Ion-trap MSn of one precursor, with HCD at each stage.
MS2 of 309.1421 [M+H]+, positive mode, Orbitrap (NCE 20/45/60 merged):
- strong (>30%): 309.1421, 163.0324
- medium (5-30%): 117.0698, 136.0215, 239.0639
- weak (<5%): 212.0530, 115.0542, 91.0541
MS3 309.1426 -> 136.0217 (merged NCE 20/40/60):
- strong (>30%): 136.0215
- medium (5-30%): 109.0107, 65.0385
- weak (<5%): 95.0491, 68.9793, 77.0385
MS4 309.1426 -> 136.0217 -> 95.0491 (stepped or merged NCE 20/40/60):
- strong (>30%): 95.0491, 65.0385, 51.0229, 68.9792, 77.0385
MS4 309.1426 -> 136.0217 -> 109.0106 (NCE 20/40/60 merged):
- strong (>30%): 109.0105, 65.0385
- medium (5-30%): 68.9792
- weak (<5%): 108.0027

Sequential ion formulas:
C19H21N2S+ -(C12H15N)-> C7H6NS+ -(CHN)-> C6H5S+
FORMULA	C19H20N2S
SMILES	CC(C)C1CN2C(=NC1c1ccccc1)Sc1ccccc12
